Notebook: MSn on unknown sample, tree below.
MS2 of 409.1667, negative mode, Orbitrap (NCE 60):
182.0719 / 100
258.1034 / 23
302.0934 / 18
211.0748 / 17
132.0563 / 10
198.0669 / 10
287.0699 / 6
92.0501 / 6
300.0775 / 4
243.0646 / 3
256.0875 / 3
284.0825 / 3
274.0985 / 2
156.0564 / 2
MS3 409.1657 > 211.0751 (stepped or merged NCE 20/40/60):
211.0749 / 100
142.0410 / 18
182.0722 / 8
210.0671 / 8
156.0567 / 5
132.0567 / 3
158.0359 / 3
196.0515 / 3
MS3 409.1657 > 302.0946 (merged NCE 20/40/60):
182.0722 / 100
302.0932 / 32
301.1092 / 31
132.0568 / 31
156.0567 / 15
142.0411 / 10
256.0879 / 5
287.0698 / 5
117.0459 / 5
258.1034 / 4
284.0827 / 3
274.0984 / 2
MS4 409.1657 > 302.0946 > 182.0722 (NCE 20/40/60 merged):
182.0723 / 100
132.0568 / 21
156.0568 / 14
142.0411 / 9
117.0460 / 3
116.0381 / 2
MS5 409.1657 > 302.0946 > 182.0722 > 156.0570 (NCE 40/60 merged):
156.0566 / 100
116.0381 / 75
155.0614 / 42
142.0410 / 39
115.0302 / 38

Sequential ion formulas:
C25H21N4O2- -(C13H12NO)-> C12H9N3O-
C25H21N4O2- -(C7H9N)-> C18H12N3O2- -(C7H4O2)-> C11H8N3- -(C2H2)-> C9H6N3-
Ionization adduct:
[M-H]-
Predicted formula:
C25H22N4O2
Molecular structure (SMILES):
COc1ccccc1C1C(C(=O)Nc2ccccc2)=C(C)Nc2nc3ccccc3n21
